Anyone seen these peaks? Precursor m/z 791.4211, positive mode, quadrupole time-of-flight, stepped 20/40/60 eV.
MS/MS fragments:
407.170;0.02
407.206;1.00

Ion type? [2M+Na]+
What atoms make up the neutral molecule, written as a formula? C21H28N4O3
